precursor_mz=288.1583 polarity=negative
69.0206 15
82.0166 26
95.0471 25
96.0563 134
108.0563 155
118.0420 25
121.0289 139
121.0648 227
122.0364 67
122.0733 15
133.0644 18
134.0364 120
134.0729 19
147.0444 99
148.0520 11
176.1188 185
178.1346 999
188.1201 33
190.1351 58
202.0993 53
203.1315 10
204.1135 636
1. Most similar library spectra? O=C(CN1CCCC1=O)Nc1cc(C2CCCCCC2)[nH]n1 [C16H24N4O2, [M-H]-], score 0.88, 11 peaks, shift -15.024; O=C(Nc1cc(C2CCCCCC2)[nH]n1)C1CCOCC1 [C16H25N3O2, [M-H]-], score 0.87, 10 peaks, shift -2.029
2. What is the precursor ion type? [M-H]-
3. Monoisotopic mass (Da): 289.1651
4. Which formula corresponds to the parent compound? C13H19N7O
5. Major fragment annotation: 204.1135 C11H14N3O-, 178.1346 C10H16N3-, 176.1188 C10H14N3-
6. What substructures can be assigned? amide, pyrazole
7. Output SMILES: O=C(Cn1cnnn1)Nc1cc(C2CCCCCC2)[nH]n1
8. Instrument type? Bruker timsTOF Pro 2
9. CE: 60 eV
10. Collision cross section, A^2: 174.8
